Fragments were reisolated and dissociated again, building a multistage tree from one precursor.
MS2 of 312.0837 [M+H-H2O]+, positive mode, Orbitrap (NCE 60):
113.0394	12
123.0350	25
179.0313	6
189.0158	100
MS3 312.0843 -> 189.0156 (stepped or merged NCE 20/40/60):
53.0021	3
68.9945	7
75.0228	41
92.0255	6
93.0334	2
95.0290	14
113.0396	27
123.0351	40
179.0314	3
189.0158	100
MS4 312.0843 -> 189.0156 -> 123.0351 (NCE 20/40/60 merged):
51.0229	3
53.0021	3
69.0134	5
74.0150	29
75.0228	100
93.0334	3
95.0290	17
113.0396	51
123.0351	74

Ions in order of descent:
C15H13F3NO3+ -(C7H9NO)-> C8H4F3O2+
Formula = C15H14F3NO4
Smiles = CC(O)(CNC(=O)c1ccc(OC(F)(F)F)cc1)c1ccco1
